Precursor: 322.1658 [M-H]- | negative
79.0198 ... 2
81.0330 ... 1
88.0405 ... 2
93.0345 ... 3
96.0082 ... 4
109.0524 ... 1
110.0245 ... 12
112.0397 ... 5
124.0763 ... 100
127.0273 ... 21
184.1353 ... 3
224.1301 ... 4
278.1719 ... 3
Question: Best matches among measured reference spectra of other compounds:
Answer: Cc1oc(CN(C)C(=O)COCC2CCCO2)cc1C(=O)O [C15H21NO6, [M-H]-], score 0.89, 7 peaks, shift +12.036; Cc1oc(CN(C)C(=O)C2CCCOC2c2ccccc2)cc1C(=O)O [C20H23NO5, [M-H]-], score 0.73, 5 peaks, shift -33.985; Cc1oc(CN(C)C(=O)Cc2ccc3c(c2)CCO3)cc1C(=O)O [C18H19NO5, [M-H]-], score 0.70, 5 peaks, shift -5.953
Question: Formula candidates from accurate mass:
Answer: C17H25NO5 (-0.6 ppm), C14H26FNO6 (-4.1 ppm), C10H22FN7O4 (+4.2 ppm), C16H26N3O2P (-9.9 ppm); 21 CHNOPSFCl formulas within 10 ppm
Question: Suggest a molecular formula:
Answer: C17H25NO5
Question: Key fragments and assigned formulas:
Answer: 224.1301 C12H18NO3-; 184.1353 C10H18NO2-; 124.0763 C7H10NO-; 112.0397 C5H6NO2-
Question: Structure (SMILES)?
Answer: Cc1oc(CN(C)C(=O)COC2CCCC(C)C2)cc1C(=O)O
Question: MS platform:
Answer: Bruker timsTOF Pro 2
Question: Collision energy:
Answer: 40 eV
Question: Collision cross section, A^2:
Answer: 194.3
